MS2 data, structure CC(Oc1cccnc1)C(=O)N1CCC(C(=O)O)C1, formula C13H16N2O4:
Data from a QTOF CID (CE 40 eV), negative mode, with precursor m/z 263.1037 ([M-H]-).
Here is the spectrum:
93.045 <9>; 94.031 <100> <C5H4NO->; 114.056 <4> <C5H8NO2->; 147.092 <3> <C9H11N2->
Collision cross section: 161.5
